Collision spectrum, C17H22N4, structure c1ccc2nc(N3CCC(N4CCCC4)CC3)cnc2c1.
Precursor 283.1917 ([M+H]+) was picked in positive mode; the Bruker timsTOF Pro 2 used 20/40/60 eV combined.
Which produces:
{"mass": [102.0345, 129.0455, 131.0610, 157.0766, 158.0721, 170.0723, 184.0881, 212.1191, 283.1923], "rel_int": [13, 43, 9, 2, 100, 2, 20, 95, 93]}
